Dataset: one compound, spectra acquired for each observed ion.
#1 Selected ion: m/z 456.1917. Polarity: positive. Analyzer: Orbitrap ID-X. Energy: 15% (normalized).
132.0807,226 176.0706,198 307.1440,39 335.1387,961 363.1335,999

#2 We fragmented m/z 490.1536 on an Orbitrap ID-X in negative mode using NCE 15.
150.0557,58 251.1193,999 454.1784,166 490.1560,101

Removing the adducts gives 455.1844 from 456.1917 as [M+H]+, 455.1842 from 490.1536 as [M+Cl]-.
{"formula": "C27H25N3O4", "fragments": "from the [M+Cl]- precursor, 454.1784 C27H24N3O4-, 251.1193 C16H15N2O-, 150.0557 C8H8NO2-", "smiles": "CC(=O)N1CC(C(=O)N2c3ccccc3CCC2C(=O)Nc2ccccc2)Oc2ccccc21"}
